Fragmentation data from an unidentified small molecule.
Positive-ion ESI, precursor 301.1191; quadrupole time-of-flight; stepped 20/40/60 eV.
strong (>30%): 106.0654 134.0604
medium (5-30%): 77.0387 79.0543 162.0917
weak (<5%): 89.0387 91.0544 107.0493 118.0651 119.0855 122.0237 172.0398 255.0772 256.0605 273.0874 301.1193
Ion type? [M+H]+. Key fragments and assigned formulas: 134.0604 C8H8NO+, 106.0654 C7H8N+, 77.0387 C6H5+. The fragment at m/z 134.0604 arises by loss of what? C8H9NO3. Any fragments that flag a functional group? 77.0387 = phenyl. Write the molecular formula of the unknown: C16H16N2O4. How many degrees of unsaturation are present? 10. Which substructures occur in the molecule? ester, amide, benzene ring, pyridine. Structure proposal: CCOc1ncccc1C(=O)OCc1ccc(C(N)=O)cc1.
